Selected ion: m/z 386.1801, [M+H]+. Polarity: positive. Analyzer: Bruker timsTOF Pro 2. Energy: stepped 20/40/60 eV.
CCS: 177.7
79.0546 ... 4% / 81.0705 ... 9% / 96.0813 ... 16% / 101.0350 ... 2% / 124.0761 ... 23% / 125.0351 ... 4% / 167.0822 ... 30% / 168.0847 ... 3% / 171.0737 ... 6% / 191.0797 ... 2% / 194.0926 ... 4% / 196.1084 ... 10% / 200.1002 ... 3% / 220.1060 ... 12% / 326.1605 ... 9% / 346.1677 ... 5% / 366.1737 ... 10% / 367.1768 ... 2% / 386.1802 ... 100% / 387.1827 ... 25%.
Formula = C17H22F3N5O2
Smiles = O=C1NC(=O)C2(CCC(NCC3CCc4nc(C(F)(F)F)cn4C3)CC2)N1
